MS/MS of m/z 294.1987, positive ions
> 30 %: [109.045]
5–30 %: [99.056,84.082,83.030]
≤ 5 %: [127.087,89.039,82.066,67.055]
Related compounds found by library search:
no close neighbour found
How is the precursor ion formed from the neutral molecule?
[M+H]+
Monoisotopic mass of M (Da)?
293.1903
Candidate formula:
C16H24FN3O
Which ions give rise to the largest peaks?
109.045 C7H6F+, 99.056 C4H7N2O+, 84.082 C5H10N+, 82.066 C5H8N+, 67.055 C5H7+
Can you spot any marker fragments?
109.045 = fluorobenzyl, 84.082 = tetrahydropyridinium (piperidine type)
SMILES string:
CC(CCc1ccccc1F)NC1CCN(C(N)=O)CC1
Chemical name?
4-{[4-(2-fluorophenyl)butan-2-yl]amino}piperidine-1-carboxamide
MS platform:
Bruker timsTOF Pro 2
Collision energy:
60 eV
CCS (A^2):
163.8
